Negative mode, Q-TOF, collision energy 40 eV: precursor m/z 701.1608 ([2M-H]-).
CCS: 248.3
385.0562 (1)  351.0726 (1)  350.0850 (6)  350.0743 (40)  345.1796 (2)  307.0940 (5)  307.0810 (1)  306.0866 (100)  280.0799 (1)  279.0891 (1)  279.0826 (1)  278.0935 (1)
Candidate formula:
C16H12F3N3O3
